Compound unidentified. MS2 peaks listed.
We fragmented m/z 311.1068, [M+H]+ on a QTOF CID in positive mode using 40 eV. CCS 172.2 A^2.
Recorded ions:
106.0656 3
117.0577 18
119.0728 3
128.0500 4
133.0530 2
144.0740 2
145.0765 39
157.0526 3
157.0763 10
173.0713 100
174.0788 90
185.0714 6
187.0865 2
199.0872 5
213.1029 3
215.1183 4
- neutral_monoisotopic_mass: 310.0987
- Give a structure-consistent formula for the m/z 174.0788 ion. C10H10N2O+
- Neutral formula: C14H18N2O4S
- In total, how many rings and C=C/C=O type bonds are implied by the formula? 7
- Substructures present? methoxy, aniline nitrogen, sulfonamide, benzene ring
- Please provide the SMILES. COC(C)CS(=O)(=O)Nc1cccc(-c2ncco2)c1C
